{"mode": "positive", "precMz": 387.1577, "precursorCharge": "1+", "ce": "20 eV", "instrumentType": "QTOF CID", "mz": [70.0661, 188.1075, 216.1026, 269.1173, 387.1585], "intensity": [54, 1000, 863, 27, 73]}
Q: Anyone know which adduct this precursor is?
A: [M+H]+
Q: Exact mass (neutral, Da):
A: 386.1510
Q: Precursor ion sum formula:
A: C20H24ClN4O2+
Q: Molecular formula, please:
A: C20H23ClN4O2
Q: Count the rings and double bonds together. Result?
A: 11
Q: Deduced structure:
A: O=C(C1CCCN1C(=O)Cc1ccccc1)N1CCC(n2cc(Cl)cn2)C1
